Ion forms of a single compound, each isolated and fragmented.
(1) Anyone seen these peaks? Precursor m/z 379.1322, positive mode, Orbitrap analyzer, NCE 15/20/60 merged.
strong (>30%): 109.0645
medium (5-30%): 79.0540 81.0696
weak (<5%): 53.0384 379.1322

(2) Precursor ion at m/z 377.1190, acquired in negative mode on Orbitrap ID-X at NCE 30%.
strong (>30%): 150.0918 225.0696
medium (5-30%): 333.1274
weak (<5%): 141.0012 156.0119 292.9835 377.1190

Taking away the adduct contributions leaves 378.1249 from 379.1322 as [M+H]+, 378.1263 from 377.1190 as [M-H]-.
- What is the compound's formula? C18H22N2O5S
- What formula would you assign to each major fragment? from the [M-H]- precursor, 333.1274 C17H21N2O3S-; 225.0696 C10H13N2O2S-; 150.0918 C9H12NO-
- Resolved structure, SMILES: CC1=C(C(=O)N2CCN(S(=O)(=O)c3ccc(C(=O)O)cc3)CC2)CCC1
